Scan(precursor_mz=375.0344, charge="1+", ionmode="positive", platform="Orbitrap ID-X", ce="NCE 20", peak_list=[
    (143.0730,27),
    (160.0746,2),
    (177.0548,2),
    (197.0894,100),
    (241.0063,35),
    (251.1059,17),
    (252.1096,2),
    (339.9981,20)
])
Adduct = [M+NH4]+
Candidate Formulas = C12H14Cl2FNO4S (+0.3 ppm), C18H6ClF2NO3 (+0.4 ppm), C11H6ClF2N7OS (-1.5 ppm), C9H10F6NO3PS (-4.9 ppm); 69 CHNOPSFCl formulas within 5 ppm
Formula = C12H14Cl2FNO4S
Smiles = c1cc(C(O)C(CF)NC(=O)C(Cl)Cl)ccc1S(C)(=O)=O
Name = Florfenicol
